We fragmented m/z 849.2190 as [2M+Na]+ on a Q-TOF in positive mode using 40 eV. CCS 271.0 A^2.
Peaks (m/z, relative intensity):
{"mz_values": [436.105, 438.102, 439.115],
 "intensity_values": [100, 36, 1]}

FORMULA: C21H20ClN3O4
